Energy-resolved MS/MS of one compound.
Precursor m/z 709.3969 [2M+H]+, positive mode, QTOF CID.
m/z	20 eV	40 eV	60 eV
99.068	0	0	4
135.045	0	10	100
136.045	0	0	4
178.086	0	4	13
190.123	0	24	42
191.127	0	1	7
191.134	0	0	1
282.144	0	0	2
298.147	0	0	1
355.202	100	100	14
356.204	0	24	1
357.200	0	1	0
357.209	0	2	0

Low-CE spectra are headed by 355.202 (C21H27N2O3+); high-CE spectra are headed by 135.045 (C8H7O2+).
Q: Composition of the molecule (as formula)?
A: C21H26N2O3
Q: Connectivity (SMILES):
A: CN(CC1OCCN(C)C1c1ccccc1)C(=O)c1cccc(CO)c1
